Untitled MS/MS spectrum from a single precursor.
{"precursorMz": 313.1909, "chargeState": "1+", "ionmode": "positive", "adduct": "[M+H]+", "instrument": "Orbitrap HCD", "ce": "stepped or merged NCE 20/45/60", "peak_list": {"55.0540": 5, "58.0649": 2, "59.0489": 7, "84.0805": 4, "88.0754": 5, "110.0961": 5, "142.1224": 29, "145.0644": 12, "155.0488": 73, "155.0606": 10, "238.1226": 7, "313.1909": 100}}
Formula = C19H24N2O2
Groups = amide, methoxy, tertiary amine, benzene ring, piperidine
Smiles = C(CN1CCC(NC(=O)c2ccc3ccccc3c2)CC1)OC
